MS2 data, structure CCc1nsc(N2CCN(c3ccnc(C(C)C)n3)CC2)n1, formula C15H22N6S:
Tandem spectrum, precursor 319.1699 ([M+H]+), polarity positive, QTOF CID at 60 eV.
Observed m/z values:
 Product m/z    Abundance   annotation
    148.0876          100     C8H10N3+
    216.1251           88
    232.1567           84
    136.0902           80
    164.1188           79     C9H14N3+
    190.1341           77    C11H16N3+
    127.0330           77     C5H7N2S+
     95.0611           71
    100.0223           59
    122.0768           59
    121.0766           58      C7H9N2+
    174.1027           56    C10H12N3+
    147.0798           48      C8H9N3+
    163.1003           45
    137.1047           40
    162.1031           39     C9H12N3+
    175.1094           36    C10H13N3+
     69.0456           35
    107.0608           30      C6H7N2+
CCS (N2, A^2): 182.7
